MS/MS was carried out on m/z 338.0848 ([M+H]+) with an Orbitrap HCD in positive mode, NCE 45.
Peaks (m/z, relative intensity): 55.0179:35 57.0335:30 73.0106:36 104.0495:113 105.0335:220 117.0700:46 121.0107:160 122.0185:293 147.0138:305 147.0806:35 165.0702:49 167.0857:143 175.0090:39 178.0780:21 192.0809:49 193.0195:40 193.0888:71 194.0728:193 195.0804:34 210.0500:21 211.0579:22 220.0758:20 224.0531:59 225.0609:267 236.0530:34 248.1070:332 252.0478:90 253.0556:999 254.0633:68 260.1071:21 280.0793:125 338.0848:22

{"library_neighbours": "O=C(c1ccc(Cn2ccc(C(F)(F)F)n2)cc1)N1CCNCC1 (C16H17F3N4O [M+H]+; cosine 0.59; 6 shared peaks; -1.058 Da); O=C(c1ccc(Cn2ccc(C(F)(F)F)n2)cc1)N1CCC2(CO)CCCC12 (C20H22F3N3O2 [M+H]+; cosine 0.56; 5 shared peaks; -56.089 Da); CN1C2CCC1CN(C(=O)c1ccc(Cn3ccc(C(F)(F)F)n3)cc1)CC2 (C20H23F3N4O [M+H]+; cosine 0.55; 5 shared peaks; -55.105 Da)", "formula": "C19H15NO3S", "precursor_ion": "C19H16NO3S+", "smiles": "O=C1OCCC1Sc1nc(-c2ccccc2)c(-c2ccccc2)o1"}
